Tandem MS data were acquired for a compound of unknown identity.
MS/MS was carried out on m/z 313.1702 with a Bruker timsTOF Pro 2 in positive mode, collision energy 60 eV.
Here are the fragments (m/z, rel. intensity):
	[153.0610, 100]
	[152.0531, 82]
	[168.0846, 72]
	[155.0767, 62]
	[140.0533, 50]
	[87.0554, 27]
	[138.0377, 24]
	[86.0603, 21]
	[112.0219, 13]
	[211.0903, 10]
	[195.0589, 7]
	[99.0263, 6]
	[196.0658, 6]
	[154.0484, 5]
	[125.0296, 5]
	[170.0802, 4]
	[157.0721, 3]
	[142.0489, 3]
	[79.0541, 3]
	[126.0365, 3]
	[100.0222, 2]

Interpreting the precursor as [M+H]+ gives M = 313.1702 - 1.0073, i.e. 312.1629 Da.
Filtering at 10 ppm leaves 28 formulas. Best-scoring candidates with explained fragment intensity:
C14H24N4O2S +3.0 ppm, 97%
C11H20N8O3 -9.3 ppm, 74%
C19H24N2S -9.9 ppm, 82%
Since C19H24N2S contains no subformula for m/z 87.0554, and C14H24N4O2S yields C3H7N2O+, the latter is preferred.
Fragment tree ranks C14H24N4O2S first (+3.0 ppm, RDBE 5).
Fragment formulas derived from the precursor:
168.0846 C9H14NS+, loss of C5H11N3O2
155.0767 C8H13NS+, loss of C6H12N3O2
153.0610 C8H11NS+, loss of C6H14N3O2
152.0531 C8H10NS+, loss of C6H15N3O2
140.0533 C7H10NS+, loss of C7H15N3O2
138.0377 C7H8NS+, loss of C7H17N3O2
87.0554 C3H7N2O+, loss of C11H18N2OS
The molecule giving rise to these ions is CC(=O)NCCNC(=O)NCCc1nc(C(C)(C)C)cs1 (C14H24N4O2S).
